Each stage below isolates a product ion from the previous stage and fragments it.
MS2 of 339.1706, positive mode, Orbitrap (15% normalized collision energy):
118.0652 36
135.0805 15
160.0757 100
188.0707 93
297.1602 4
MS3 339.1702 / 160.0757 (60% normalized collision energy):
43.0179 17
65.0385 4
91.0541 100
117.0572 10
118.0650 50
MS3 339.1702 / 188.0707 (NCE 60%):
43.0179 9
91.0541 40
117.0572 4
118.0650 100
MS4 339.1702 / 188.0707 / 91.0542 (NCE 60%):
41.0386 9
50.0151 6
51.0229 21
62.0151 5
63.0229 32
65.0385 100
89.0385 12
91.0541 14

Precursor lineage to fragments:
C20H23N2O3+, minus C10H13NO2 gives C10H10NO+
C20H23N2O3+, minus C9H13NO gives C11H10NO2+, minus C4H3NO2 gives C7H7+
adduct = [M+H]+
formula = C20H22N2O3
smiles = COc1cc(C)cc(CNC(=O)C2Cc3ccccc3N2C(C)=O)c1
